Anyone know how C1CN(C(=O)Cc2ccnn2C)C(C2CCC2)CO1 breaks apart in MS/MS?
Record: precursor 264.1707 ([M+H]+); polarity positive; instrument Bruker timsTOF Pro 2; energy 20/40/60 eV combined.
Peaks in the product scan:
70.030   2.4 = C3H4NO+
79.055   3.0 = C6H7+
81.071   4.8 = C6H9+
95.061   31.3 = C5H7N2+
123.056   30.4 = C6H7N2O+
142.123   4.7 = C8H16NO+
166.098   12.9 = C8H12N3O+
184.109   4.2 = C8H14N3O2+
236.140   2.5 = C12H18N3O2+
264.171   100.0 = C14H22N3O2+
